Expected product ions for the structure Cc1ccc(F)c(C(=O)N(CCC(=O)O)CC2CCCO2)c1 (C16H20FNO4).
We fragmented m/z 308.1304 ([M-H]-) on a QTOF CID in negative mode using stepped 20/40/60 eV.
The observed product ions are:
[mz:89.039 int:28 C7H5- / mz:109.045 int:76 C7H6F- / mz:236.109 int:100 C13H15FNO2- / mz:308.130 int:19 C16H19FNO4-]
Collision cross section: 193.4
